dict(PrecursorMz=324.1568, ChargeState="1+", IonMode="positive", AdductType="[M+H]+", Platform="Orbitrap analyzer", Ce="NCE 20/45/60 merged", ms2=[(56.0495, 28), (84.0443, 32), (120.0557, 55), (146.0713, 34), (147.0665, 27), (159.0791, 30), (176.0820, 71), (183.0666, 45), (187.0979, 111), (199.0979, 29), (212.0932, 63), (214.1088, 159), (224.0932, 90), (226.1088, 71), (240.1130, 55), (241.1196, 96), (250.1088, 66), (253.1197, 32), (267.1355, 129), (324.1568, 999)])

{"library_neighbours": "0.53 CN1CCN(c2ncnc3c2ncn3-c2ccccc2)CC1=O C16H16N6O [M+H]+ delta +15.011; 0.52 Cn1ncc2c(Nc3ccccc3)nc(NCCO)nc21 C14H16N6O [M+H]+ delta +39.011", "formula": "C16H17N7O", "fragments": "267.1355 C14H15N6+, 250.1088 C14H12N5+, 241.1196 C12H13N6+, 224.0932 C12H10N5+, 120.0557 C6H6N3+", "smiles": "C1(=O)NCCC1n1cc(Nc2nccn3nc(C4CC4)cc23)cn1"}
